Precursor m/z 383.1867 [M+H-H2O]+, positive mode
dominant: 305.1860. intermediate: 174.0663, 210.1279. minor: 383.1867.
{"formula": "C24H24N4O2", "precursor_ion": "C24H23N4O+", "groups": "amide, alcohol, benzene ring, pyridine, imidazole", "smiles": "O=C(CCc1nc2ncccc2[nH]1)N(Cc1ccccc1)CC(O)c1ccccc1", "instrument": "Orbitrap ID-X", "collision_energy": "NCE 20"}
